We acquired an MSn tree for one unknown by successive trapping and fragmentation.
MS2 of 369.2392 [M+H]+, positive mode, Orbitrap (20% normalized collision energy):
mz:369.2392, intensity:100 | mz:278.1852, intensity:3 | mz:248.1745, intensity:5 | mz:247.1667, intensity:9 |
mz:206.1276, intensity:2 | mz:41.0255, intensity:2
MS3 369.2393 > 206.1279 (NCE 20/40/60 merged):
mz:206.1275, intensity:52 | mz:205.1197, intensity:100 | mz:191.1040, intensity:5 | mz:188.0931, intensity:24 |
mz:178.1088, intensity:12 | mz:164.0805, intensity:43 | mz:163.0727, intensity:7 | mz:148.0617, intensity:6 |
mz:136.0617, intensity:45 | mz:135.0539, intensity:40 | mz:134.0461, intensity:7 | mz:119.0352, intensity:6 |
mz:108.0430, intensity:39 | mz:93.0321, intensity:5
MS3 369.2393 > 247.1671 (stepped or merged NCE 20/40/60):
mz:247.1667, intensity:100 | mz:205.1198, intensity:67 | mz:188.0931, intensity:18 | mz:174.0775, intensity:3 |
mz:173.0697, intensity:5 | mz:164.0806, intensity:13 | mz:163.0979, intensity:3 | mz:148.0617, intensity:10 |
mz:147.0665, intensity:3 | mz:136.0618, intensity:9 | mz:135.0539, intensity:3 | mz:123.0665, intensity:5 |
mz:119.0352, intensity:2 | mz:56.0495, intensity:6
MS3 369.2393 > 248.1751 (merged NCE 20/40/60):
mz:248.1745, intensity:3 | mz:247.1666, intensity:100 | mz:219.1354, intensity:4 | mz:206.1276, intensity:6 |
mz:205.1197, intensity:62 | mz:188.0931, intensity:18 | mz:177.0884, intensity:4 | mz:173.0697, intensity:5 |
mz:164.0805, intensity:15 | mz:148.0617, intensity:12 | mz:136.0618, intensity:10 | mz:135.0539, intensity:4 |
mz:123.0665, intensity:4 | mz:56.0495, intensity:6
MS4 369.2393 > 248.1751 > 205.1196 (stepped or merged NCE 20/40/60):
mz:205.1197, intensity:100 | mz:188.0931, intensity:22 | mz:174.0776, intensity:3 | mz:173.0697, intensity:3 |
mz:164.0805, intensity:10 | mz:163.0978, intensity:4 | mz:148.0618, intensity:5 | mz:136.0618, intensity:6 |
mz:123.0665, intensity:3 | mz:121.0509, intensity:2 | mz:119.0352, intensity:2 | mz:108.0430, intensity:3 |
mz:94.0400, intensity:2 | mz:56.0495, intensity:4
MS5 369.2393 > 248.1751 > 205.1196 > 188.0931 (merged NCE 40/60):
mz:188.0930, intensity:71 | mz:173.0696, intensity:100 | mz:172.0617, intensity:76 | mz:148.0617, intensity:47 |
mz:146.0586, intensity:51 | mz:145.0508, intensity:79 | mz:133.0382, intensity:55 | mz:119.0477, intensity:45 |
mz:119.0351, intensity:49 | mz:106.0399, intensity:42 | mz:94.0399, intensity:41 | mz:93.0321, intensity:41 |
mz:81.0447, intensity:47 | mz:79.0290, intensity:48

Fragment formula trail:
C20H29N6O+ -(C8H10O)-> C12H19N6+
What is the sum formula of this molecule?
C20H28N6O
Class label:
Purines and purine derivatives
What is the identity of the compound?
Aftin-4
Output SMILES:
CCC(CO)Nc1nc(N(C)Cc2ccccc2)c2ncn(C(C)C)c2n1
